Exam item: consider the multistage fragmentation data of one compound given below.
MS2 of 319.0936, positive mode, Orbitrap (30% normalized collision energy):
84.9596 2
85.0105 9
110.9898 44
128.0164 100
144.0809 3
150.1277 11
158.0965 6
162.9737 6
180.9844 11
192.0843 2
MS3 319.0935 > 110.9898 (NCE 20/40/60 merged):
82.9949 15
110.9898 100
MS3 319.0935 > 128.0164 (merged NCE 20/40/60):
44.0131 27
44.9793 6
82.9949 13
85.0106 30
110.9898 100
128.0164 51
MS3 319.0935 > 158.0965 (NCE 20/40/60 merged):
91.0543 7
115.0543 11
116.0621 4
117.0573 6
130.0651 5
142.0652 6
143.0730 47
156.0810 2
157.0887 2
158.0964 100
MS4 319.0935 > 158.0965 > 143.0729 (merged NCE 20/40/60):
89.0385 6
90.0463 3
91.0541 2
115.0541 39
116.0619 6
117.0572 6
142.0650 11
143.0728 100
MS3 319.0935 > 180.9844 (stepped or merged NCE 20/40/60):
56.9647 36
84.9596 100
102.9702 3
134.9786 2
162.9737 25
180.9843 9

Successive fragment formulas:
C16H19N2OS2+ -(C11H16N2S)-> C5H3OS+
C16H19N2OS2+ -(C11H13NS)-> C5H6NOS+
Adduct: [M+H]+
Formula: C16H18N2OS2
Smiles: CCC(C)c1ccccc1NC(=S)NC(=O)c1cccs1
